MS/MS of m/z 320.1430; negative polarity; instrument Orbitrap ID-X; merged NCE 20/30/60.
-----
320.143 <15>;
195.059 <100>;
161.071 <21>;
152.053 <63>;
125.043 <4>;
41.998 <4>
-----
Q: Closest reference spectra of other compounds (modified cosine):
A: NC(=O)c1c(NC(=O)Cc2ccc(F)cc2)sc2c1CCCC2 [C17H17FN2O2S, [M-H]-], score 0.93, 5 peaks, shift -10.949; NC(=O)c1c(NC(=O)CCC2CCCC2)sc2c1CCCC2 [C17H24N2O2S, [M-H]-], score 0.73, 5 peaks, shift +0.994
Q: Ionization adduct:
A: [M-H]-
Q: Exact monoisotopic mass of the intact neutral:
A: 321.1511
Q: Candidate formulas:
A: C13H21F2N3O4 (+0.8 ppm), C18H24ClNO2 (+2.2 ppm), C9H20FN9OS (+2.2 ppm), C16H23N3O2S (-2.6 ppm); 17 CHNOPSFCl formulas within 5 ppm
Q: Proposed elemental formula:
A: C16H23N3O2S
Q: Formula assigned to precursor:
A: C16H22N3O2S-
Q: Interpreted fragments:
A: 195.059 C9H11N2OS-, 152.053 C8H10NS-, 41.998 CNO-
Q: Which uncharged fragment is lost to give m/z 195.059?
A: C7H11NO
Q: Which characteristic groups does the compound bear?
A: amide, urea, thiophene
Q: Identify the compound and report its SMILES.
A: NC(=O)c1c(NC(=O)NC2CCCCC2)sc2c1CCCC2
